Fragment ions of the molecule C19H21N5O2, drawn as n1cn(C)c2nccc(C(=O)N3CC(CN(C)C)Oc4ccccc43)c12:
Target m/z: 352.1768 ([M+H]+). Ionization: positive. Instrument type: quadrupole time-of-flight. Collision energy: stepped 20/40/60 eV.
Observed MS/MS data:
strong (>30%): 132.056 [C7H6N3+] 160.051 [C8H6N3O+] 352.177 [C19H22N5O2+]
medium (5-30%): 84.082 [C5H10N+] 91.030 102.092 [C5H12NO+] 105.045 [C6H5N2+] 150.067 307.120 [C17H15N4O2+]
weak (<5%): 162.066 [C8H8N3O+] 178.062
